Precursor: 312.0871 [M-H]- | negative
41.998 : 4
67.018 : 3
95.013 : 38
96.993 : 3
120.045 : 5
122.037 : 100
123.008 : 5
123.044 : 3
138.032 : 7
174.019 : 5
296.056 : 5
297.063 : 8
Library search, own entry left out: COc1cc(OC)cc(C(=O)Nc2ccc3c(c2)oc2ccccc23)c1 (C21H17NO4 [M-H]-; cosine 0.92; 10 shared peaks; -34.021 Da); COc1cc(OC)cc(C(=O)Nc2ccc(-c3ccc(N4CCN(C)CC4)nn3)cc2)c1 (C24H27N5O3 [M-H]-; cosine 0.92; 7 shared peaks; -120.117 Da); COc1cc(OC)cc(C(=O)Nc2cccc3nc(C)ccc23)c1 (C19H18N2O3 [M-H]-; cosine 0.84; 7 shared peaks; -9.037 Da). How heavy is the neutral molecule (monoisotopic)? 313.0950. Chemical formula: C17H15NO5. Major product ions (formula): 297.063 C16H11NO5-, 296.056 C16H10NO5-, 174.019 C9H4NO3-, 122.037 C7H6O2-, 120.045 C7H6NO-, 41.998 CNO-. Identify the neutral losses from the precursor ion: CH3 (a methyl radical) to 297.063. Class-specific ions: 41.998 = cyanate. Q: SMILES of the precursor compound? N(C(=O)c1cc(OC)cc(OC)c1)c1ccc2c(c1)COC2=O. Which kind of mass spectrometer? Orbitrap ID-X. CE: NCE 60.
